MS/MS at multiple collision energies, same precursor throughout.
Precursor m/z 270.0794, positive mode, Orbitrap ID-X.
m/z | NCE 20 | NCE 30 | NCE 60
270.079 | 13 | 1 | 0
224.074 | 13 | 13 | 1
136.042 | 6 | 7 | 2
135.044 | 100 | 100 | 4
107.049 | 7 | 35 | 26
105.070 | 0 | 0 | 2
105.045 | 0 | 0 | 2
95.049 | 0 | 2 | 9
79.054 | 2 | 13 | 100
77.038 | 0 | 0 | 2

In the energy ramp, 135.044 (C8H7O2+) starts as the base peak and 79.054 (C6H7+) ends as it.
ADDUCT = [M+H]+
FRAGMENTS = 224.074 C11H14NO2S+, 135.044 C8H7O2+, 107.049 C7H7O+, 79.054 C6H7+
FORMULA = C12H15NO4S
SMILES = O=C(O)C(c1ccccc1)N1CCS(=O)(=O)CC1
